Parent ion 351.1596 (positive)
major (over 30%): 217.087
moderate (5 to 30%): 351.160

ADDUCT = [M+H]+
CANDIDATE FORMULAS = C22H22O4 (+1.5 ppm), C15H19F5N4 (-1.9 ppm), C10H23ClN10S (+2.0 ppm), C14H26N2O6S (+3.3 ppm), C20H27FS2 (-4.3 ppm); 30 CHNOPSFCl formulas within 5 ppm
FORMULA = C22H22O4
RDBE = 12
CLASS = Organoheterocyclic compounds > Benzopyrans > 1-benzopyrans
SMILES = COc1ccc(C=CC(=O)c2ccc(OC)c3c2OC(C)(C)C=C3)cc1
NAME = Millepachine
INSTRUMENT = Orbitrap ID-X
COLLISION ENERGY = 20% (normalized)
